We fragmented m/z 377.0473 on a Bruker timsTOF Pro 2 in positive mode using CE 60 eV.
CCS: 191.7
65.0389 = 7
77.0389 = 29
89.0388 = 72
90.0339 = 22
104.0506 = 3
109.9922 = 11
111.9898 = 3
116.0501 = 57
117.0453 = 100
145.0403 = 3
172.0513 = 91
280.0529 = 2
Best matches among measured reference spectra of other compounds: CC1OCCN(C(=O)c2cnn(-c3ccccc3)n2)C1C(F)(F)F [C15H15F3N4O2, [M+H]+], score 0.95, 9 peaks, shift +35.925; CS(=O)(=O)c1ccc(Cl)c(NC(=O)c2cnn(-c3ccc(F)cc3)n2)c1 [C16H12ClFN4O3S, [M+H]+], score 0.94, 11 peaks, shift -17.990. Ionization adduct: [M+H]+. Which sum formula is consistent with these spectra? C16H13ClN4O3S. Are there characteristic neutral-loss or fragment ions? 77.0389 = phenyl. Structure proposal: CS(=O)(=O)c1ccc(Cl)c(NC(=O)c2cnn(-c3ccccc3)n2)c1.
